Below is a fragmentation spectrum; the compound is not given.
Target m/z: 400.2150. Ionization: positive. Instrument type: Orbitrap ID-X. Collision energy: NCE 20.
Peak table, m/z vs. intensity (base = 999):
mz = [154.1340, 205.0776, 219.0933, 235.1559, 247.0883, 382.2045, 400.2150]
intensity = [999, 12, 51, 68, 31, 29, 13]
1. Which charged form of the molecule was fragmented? [M+H]+
2. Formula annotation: C21H26FN5O2
3. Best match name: N-[3-(2,2-dimethylpropyl)-1H-pyrazol-5-yl]-2-acetamido-3-(6-fluoro-1H-indol-3-yl)propanamide
4. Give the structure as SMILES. CC(=O)NC(Cc1c[nH]c2cc(F)ccc12)C(=O)Nc1cc(CC(C)(C)C)[nH]n1
